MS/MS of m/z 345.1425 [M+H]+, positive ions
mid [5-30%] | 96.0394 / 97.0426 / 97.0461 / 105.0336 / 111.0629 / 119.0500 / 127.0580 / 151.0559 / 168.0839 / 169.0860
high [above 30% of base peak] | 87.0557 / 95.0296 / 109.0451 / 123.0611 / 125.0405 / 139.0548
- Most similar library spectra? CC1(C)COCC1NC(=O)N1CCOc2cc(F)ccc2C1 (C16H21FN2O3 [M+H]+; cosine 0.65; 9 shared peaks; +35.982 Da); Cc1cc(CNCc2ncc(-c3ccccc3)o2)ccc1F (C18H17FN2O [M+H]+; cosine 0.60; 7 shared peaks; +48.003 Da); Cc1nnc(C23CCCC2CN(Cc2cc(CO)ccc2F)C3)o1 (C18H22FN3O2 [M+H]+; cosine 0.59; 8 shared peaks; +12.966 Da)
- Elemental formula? C16H19F3N2O3
- Which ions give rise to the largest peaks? 139.0548 C8H8FO+, 123.0611 C5H9F2O+, 109.0451 C7H6F+, 95.0296 C6H4F+, 87.0557 C3H7N2O+
- RDB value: 7
- Tentative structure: O=C(NC1CCC(OC(F)F)C1)N1CCOc2cc(F)ccc2C1
- Which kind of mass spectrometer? Bruker timsTOF Pro 2
- Which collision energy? 60 eV
- Collision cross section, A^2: 250.5
